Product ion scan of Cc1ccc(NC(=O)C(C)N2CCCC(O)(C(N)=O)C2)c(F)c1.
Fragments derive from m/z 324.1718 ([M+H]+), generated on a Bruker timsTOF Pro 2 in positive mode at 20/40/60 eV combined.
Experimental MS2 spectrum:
strong (>30%): 126.092 171.113
medium (5-30%): 153.103 324.172
weak (<5%): 98.097 110.097
CCS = 178.5
